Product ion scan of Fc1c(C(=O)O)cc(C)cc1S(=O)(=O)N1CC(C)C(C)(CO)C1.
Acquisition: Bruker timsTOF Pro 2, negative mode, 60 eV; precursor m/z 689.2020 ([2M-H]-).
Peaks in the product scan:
Tall [>30%] at m/z 300.108 [C14H19FNO3S-].
Medium [5-30%] at m/z 122.038, 216.139.
Short [<5%] at m/z 171.010, 120.058.
Ion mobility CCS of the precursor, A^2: 244.8
